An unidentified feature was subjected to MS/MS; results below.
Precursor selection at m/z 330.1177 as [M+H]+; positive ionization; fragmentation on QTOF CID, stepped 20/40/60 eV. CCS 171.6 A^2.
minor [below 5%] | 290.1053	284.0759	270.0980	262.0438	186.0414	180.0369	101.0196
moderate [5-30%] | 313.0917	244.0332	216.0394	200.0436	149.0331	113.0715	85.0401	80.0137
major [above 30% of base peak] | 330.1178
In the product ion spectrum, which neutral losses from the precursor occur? H3N (ammonia) to 313.0917. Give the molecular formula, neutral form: C13H14F3N5O2. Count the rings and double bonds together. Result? 8. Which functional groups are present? amide, primary amine, pyrrolidine, pyrazole, trifluoromethyl. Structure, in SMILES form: NC1CCN(C(=O)c2cc(Cn3ccc(C(F)(F)F)n3)on2)C1.
